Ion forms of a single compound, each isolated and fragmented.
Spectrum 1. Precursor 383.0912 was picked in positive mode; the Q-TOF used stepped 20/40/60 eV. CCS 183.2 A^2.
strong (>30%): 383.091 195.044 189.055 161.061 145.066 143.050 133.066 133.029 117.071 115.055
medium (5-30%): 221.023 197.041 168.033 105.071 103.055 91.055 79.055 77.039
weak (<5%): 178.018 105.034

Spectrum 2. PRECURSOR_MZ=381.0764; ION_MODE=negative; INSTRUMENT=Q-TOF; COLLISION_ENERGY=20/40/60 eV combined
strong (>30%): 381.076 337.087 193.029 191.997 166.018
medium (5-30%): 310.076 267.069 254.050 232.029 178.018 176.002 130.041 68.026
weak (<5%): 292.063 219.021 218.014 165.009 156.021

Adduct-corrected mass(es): 382.0839 from 383.0912 as [M+H]+; 382.0837 from 381.0764 as [M-H]-.
{"formula": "C19H15ClN4O3", "fragments": "from the [M+H]+ precursor, 161.061 C10H9O2+; 145.066 C10H9O+; 143.050 C10H7O+; 133.066 C9H9O+; 115.055 C9H7+", "smiles": "CC1(C(=O)Nc2cc(Cl)ccc2-n2cncn2)Cc2ccccc2C(=O)O1"}
